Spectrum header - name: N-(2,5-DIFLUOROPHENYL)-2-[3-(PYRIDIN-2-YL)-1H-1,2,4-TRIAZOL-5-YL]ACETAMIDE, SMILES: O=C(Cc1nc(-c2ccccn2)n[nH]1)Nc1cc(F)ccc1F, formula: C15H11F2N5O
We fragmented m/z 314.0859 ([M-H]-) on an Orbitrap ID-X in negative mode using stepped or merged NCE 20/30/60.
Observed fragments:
strong (>30%): 314.085 [C15H10F2N5O-] 294.079 [C15H9FN5O-] 159.067 [C8H7N4-] 130.053
medium (5-30%): 251.073 185.046 [C9H5N4O-] 131.061
weak (<5%): 191.057 162.043 136.020 128.031 [C6H4F2N-]
